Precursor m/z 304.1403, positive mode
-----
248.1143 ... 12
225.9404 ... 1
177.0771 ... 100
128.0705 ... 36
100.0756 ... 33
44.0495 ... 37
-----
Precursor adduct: [M+H]+
Which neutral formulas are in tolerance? C14H17N5O3 (-0.4 ppm), C13H25Cl2F2N (-0.6 ppm), C9H20F3N5OS (-3.4 ppm), C13H21NO7 (+4.0 ppm); 15 CHNOPSFCl formulas within 5 ppm
Write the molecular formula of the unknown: C14H17N5O3
Product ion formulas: 248.1143 C11H14N5O2+; 177.0771 C8H9N4O+; 128.0705 C6H10NO2+; 100.0756 C5H10NO+; 44.0495 C2H6N+
What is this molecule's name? N-[3-(5-oxo-4,5-dihydro-1H-1,2,4-triazol-3-yl)phenyl]-2-propanamidopropanamide
Candidate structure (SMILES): CCC(=O)NC(C)C(=O)Nc1cccc(-c2n[nH]c(=O)[nH]2)c1
Which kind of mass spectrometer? Orbitrap ID-X
CE: NCE 20
